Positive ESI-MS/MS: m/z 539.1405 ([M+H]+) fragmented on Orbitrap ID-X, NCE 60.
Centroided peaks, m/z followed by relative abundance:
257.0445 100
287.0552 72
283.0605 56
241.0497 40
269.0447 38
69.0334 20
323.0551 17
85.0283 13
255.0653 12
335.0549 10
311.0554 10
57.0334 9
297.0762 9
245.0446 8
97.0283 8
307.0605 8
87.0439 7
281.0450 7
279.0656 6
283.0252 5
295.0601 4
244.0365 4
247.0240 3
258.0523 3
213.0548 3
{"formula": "C24H26O14", "smiles": "c1(=O)c2cc(O)ccc2oc2cc(O)c(C3OC(CO)C(O)C(O)C3OC3OCC(O)(CO)C3O)c(O)c12", "name": "Sibiricaxanthone B"}
